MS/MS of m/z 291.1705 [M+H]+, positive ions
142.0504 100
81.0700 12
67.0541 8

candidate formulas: C16H22N2O3 (+0.6 ppm), C9H22N8OS (-1.7 ppm), C13H23FN2O4 (-3.3 ppm), C11H23ClN6O (+3.6 ppm), C10H23N6O2P (+4.2 ppm); 6 CHNOPSFCl formulas within 5 ppm
formula: C16H22N2O3
precursor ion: C16H23N2O3+
fragments: 81.0700 C6H9+, 67.0541 C5H7+
smiles: N(C(=O)c1cc(=O)c(OC)c[nH]1)C1CC1C1CCCCC1
instrument: Orbitrap ID-X
collision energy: NCE 60%
